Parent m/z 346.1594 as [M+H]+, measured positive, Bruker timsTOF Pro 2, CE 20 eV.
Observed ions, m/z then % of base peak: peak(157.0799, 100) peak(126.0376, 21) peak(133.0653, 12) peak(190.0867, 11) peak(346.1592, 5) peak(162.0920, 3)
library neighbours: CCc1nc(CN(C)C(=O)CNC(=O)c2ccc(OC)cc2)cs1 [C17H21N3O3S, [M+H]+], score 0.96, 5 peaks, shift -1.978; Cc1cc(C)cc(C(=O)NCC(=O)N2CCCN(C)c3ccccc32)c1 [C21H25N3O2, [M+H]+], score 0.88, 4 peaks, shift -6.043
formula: C18H23N3O2S
fragments: 157.0799 C7H13N2S+; 133.0653 C9H9O+; 126.0376 C6H8NS+
groups: amide, benzene ring, thiazole
smiles: CCc1nc(CN(C)C(=O)CNC(=O)c2cc(C)cc(C)c2)cs1
